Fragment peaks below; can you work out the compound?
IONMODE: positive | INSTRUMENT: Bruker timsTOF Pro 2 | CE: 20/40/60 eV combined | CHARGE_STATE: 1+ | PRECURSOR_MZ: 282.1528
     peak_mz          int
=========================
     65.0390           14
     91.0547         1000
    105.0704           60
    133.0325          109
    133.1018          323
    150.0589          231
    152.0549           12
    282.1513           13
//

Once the [M+H]+ adduct is accounted for, M = 282.1528 - 1.0073 = 281.1455 Da.
Elemental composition C15H23NO2S (+2.0 ppm, RDBE 5), picked from 13 formulas within 10 ppm.
Which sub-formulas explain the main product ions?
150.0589 C5H12NO2S+, loss of C10H12
133.1018 C10H13+, loss of C5H11NO2S
133.0325 C5H9O2S+, loss of C10H15N
105.0704 C8H9+, loss of C7H15NO2S
91.0547 C7H7+, loss of C8H17NO2S; benzyl/tropylium
Everything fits CC(C)C(NCC1CCS(=O)(=O)C1)c1ccccc1, a C15H23NO2S molecule.
